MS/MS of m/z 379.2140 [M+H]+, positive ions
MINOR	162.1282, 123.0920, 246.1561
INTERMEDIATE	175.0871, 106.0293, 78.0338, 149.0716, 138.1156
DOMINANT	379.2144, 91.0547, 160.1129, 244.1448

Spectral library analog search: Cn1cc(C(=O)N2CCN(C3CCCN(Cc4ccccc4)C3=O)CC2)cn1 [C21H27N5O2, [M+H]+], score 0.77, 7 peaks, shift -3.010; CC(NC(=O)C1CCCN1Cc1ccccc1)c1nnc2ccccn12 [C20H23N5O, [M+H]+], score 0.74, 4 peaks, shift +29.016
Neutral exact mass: 378.2056
Formula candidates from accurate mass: C19H27FN4O3 (0.0 ppm), C15H26N10S (+1.2 ppm), C22H26N4O2 (+3.0 ppm), C22H34OS2 (+4.3 ppm), C20H25F3N4 (+9.5 ppm); 48 CHNOPSFCl formulas within 10 ppm
Determine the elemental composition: C22H26N4O2
Annotated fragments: 244.1448 C14H18N3O+; 175.0871 C10H11N2O+; 160.1129 C11H14N+; 106.0293 C6H4NO+; 91.0547 C7H7+
Loss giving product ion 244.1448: C8H9NO
Substructure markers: 91.0547 = benzyl/tropylium
Groups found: amide, lactam, tertiary amine, benzene ring, pyridine, piperazine
Predicted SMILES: O=C(c1ccncc1)N1CCN(C2CCCN(Cc3ccccc3)C2=O)CC1
State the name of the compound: 1-benzyl-3-[4-(pyridine-4-carbonyl)piperazin-1-yl]piperidin-2-one
Which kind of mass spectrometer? Bruker timsTOF Pro 2
Which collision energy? 20/40/60 eV combined
CCS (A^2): 199.9
